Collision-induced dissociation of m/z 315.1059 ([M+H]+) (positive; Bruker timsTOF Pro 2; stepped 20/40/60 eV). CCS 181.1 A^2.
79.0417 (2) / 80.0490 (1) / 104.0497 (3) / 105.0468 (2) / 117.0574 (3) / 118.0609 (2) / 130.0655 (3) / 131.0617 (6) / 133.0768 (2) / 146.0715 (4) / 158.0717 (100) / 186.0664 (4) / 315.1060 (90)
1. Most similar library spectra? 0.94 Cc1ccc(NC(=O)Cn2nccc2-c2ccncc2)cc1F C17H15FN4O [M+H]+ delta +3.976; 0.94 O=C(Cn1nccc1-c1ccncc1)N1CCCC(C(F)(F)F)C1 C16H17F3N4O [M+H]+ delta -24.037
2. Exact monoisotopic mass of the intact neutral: 314.0979
3. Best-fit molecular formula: C16H12F2N4O
4. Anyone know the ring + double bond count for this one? 12
5. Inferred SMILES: O=C(Cn1nccc1-c1ccncc1)Nc1ccc(F)c(F)c1
